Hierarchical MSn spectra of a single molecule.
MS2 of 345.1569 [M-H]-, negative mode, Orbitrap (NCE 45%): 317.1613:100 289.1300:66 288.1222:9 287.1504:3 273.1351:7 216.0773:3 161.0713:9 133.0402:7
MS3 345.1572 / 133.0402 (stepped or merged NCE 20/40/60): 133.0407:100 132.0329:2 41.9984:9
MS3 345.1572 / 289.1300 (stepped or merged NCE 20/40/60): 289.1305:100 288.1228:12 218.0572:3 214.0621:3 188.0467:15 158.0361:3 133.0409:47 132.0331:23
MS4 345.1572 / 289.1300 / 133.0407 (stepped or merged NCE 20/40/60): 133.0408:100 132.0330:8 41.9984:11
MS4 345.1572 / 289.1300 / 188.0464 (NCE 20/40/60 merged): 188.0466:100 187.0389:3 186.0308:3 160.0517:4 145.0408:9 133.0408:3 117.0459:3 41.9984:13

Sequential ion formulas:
C17H21N4O4-, minus C10H16N2O3 gives C7H5N2O-
C17H21N4O4-, minus C3H4O gives C14H17N4O3-, minus C7H12N2O2 gives C7H5N2O-
C17H21N4O4-, minus C3H4O gives C14H17N4O3-, minus C5H11NO gives C9H6N3O2-
Q: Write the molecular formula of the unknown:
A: C17H22N4O4
Q: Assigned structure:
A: C1CN(C)CC(CNC(=O)c2ccc3c(c2)[nH]c(=O)c(=O)n3CC)O1
